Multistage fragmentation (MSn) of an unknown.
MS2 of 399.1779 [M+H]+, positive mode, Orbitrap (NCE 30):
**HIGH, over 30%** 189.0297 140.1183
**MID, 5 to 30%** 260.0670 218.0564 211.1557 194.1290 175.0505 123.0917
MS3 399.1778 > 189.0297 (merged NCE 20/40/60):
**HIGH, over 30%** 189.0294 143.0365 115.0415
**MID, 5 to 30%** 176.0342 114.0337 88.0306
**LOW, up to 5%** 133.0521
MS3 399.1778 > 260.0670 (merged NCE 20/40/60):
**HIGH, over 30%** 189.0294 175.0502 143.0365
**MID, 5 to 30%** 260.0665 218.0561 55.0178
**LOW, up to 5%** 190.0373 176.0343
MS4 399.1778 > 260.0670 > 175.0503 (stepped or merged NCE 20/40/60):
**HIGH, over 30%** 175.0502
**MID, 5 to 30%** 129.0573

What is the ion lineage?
C19H23N6O4+ -(C10H18N4O)-> C9H5N2O3+
C19H23N6O4+ -(C7H13N3)-> C12H10N3O4+ -(C3H3NO2)-> C9H7N2O2+
Formula	C19H22N6O4
Smiles	Cc1[nH]ncc1CCCNC(=O)CCNC(=O)c1cc2cccc([N+](=O)[O-])c2[nH]1
